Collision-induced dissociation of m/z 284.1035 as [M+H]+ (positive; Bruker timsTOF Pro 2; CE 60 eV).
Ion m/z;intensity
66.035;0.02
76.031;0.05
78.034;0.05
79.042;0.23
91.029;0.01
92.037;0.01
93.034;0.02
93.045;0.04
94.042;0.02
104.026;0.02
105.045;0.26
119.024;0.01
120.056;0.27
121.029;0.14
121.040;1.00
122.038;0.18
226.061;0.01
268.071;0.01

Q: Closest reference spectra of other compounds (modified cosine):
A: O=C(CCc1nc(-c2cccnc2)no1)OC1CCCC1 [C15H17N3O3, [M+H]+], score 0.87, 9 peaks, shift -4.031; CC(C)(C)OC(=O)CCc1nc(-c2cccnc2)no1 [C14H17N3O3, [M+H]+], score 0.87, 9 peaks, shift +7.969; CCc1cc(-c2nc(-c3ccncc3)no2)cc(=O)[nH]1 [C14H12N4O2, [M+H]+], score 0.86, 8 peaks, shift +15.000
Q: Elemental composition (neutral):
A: C15H13N3O3
Q: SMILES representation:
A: COc1ccc(-c2nc(-c3ccncc3)no2)cc1OC
